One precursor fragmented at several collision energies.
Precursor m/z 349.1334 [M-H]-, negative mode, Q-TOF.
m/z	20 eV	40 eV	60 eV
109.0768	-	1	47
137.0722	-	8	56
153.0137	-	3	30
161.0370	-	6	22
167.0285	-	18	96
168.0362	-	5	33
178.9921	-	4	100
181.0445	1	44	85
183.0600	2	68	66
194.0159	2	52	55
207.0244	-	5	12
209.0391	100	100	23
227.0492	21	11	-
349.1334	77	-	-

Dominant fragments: 227.0492 C9H11N2O3S-, 209.0391 C9H9N2O2S-, 207.0244 C9H7N2O2S-, 194.0159 C8H6N2O2S-, 183.0600 C8H11N2OS-, 181.0445 C8H9N2OS-, 168.0362 C7H8N2OS-, 167.0285 C7H7N2OS-
Top-ranked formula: C16H22N4O3S
Connectivity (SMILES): CSc1nc(C)c(CCC(=O)OCCc2c(C)n[nH]c2C)c(=O)[nH]1
